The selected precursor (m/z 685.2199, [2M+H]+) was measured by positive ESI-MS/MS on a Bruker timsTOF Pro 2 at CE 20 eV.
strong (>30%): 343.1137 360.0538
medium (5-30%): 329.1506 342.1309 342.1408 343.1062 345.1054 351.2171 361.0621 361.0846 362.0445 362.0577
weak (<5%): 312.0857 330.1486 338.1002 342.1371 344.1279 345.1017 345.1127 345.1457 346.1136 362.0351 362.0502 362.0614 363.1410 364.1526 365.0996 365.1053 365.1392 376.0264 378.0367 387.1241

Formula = C15H22N2O3S2
Fragments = 343.1137 C15H23N2O3S2+
